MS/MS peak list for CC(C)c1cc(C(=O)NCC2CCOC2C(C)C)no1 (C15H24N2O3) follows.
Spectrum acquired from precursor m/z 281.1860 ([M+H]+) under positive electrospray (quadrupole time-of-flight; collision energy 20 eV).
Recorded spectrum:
DOMINANT (> 30 %): 109.102 [C8H13+]	127.112 [C8H15O+]	138.055 [C7H8NO2+]	155.082 [C7H11N2O2+]	167.082 [C8H11N2O2+]	263.176 [C15H23N2O2+]	281.187 [C15H25N2O3+] | INTERMEDIATE (5–30 %): 251.176 [C14H23N2O2+]
CCS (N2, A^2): 169.1
